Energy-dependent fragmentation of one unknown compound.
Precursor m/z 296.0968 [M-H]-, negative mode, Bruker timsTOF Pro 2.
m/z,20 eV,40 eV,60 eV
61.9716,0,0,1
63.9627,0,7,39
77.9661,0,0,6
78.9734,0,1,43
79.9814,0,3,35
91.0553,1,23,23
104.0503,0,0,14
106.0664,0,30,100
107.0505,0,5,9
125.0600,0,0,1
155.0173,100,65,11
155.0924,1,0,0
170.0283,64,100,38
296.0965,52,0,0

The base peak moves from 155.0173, C7H7O2S-, at the lowest energy to 106.0664, C7H8N-, at the highest.
formula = C14H19NO4S
smiles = O=S(=O)(NC1(C(=O)O)CCCCC1)c1ccc(C)cc1
name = 1-(4-methylbenzenesulfonamido)cyclohexane-1-carboxylic acid
